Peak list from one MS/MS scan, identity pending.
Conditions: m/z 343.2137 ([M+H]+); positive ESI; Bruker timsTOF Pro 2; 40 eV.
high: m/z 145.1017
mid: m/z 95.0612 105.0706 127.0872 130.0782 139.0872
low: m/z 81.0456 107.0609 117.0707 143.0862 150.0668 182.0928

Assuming [M+H]+, what neutral mass results? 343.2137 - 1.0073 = 342.2064 Da.
33 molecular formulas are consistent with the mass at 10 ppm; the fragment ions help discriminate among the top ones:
C16H27FN4O3 -0.9 ppm, 96%
C19H26N4O2 +2.5 ppm, 98%
C12H23FN10O +7.0 ppm, 96%
Rather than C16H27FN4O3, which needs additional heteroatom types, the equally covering C19H26N4O2 is selected (+2.5 ppm, RDBE 9).
Consistent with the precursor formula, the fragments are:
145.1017 C11H13+, loss of C8H14N4O2
139.0872 C7H11N2O+, loss of C12H16N2O
130.0782 C10H10+, loss of C9H17N4O2
127.0872 C6H11N2O+, loss of C13H16N2O
117.0707 C9H9+, loss of C10H18N4O2
105.0706 C8H9+, loss of C11H18N4O2
95.0612 C5H7N2+, loss of C14H20N2O2
Which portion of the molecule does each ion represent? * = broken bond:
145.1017 *C1c2cc(C)ccc2CC1C
139.0872 *Cc1cnn(CCOC)c1
127.0872 *c1cnn(CCOC)c1
105.0706 *Cc1ccc(C)cc1*
Note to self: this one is COCCn1cc(CNC(=O)NC2c3cc(C)ccc3CC2C)cn1, C19H26N4O2.
